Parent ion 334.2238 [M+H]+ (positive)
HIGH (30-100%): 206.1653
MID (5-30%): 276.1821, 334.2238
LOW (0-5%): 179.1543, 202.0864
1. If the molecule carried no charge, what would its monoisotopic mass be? 333.2165
2. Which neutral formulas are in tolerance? C17H27N5O2 (+0.1 ppm), C12H28ClN9 (+2.7 ppm), C16H31NO6 (+4.2 ppm); 7 CHNOPSFCl formulas within 5 ppm
3. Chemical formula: C17H27N5O2
4. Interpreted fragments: 276.1821 C14H22N5O+; 206.1653 C12H20N3+; 179.1543 C11H19N2+
5. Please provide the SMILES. COC(C)c1noc(CN2CCCN(C3CCC(C#N)C3)CC2)n1
6. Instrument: Orbitrap ID-X
7. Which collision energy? NCE 20%
